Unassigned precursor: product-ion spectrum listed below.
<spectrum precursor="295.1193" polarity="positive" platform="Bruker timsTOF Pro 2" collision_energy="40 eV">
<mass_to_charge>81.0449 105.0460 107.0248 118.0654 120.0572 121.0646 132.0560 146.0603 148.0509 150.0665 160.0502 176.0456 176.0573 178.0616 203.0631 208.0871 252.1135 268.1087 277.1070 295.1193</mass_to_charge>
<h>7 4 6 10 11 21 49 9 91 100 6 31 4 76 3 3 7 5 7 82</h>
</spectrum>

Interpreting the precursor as [M+H]+ gives M = 295.1193 - 1.0073, i.e. 294.1120 Da.
Searched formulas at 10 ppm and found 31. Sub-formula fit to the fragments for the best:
C16H14N4O2 +1.2 ppm, 100%
C13H15FN4O3 -2.7 ppm, 99%
C14H19N2O3P -4.4 ppm, 97%
C9H11FN10O +6.4 ppm, 100%
Candidate C16H14N4O2 preferred (+1.2 ppm, RDBE 12); candidates such as C9H11FN10O achieve the same coverage only with more heteroatom kinds.
Consistent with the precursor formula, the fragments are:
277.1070 C16H13N4O+, loss of water (H2O)
178.0616 C8H8N3O2+, loss of C8H7N
176.0456 C8H6N3O2+, loss of C8H9N
150.0665 C7H8N3O+, loss of C9H7NO
148.0509 C7H6N3O+, loss of C9H9NO
146.0603 C9H8NO+, loss of C7H7N3O
132.0560 C7H6N3+, loss of C9H9NO2
120.0572 C6H6N3+, loss of C10H9NO2
118.0654 C8H8N+, loss of C8H7N3O2
Substructure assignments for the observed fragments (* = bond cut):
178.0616 *C(=O)c1cc(=O)[nH]c2ncn(C)c12
176.0456 *C(=O)c1cc(=O)[nH]c2ncn(C)c12
150.0665 *c1cc(=O)[nH]c2ncn(C)c12
148.0509 *c1cc(=O)[nH]c2ncn(C)c12
Structure: Cn1cnc2[nH]c(=O)cc(C(=O)N3Cc4ccccc4C3)c21 (C16H14N4O2).
